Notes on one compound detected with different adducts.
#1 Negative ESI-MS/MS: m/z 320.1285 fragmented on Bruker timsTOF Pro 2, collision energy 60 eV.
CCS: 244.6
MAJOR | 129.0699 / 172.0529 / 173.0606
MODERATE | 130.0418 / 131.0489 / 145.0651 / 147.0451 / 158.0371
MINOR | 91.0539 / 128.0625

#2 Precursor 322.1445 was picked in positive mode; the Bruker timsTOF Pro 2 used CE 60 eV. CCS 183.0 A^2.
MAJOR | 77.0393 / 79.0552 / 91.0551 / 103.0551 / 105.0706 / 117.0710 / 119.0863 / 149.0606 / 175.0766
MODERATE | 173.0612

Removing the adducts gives 321.1358 from 320.1285 as [M-H]-; 321.1372 from 322.1445 as [M+H]+.
formula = C20H19NO3
fragments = from the [M+H]+ precursor, 175.0766 C11H11O2+, 105.0706 C8H9+, 103.0551 C8H7+, 91.0551 C7H7+, 77.0393 C6H5+
smiles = Cc1cc(C)c2c(=O)cc(C(=O)Nc3c(C)cccc3C)oc2c1
name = N-(2,6-dimethylphenyl)-5,7-dimethyl-4-oxo-4H-chromene-2-carboxamide
